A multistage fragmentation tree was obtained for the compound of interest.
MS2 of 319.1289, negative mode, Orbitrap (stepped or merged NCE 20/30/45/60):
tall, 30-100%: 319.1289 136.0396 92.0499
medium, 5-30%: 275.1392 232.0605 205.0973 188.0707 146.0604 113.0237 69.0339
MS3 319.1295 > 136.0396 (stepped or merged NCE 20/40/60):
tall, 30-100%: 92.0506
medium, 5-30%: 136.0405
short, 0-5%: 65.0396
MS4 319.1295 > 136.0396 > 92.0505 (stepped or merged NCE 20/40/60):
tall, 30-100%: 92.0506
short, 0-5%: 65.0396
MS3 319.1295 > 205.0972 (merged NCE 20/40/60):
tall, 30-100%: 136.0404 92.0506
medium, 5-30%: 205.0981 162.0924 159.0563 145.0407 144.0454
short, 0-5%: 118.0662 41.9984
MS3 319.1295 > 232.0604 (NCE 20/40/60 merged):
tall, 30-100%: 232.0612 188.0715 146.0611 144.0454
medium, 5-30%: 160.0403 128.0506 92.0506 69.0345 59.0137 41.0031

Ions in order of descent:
C16H19N2O5- -(C5H6O3)-> C11H13N2O2-
C16H19N2O5- -(C4H9NO)-> C12H10NO4-
{"adduct": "[M-H]-", "formula": "C16H20N2O5", "smiles": "O=C(O)CCCC(=O)Nc1ccccc1C(=O)N1CCOCC1", "name": "5-[2-(4-morpholinylcarbonyl)anilino]-5-oxopentanoic acid"}
